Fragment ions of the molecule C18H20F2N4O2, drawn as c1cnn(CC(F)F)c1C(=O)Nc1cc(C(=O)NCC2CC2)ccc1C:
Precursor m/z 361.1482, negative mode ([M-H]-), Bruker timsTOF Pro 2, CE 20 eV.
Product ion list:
intense: 321.136, 341.143
moderate: 134.037, 224.083, 229.098, 361.149
faint: 225.104
CCS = 188.6
